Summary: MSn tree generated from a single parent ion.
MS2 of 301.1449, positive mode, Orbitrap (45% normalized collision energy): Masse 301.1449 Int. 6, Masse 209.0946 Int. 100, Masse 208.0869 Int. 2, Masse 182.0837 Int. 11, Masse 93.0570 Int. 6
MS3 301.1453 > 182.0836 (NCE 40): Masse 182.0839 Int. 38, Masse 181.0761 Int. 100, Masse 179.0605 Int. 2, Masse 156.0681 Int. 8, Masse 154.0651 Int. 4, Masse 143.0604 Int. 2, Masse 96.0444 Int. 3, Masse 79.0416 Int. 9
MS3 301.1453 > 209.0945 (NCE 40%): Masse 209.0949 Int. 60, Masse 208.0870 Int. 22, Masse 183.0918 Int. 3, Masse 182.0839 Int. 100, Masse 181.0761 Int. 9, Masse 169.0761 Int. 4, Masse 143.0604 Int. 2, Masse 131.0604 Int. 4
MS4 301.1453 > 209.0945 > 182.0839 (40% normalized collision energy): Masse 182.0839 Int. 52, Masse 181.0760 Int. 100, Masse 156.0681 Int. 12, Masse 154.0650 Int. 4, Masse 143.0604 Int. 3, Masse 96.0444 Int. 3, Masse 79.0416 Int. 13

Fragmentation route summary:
C19H17N4+ -(C7H7N2)-> C12H10N2+
C19H17N4+ -(C6H6N)-> C13H11N3+ -(CHN)-> C12H10N2+
Question: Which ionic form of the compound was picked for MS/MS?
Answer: [M+H]+
Question: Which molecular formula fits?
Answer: C19H16N4
Question: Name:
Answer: 4-{imidazo[1,2-a]pyridin-2-yl}-N-[(pyridin-3-yl)methyl]aniline
Question: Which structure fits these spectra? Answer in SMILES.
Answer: c1cncc(CNc2ccc(-c3cn4ccccc4n3)cc2)c1
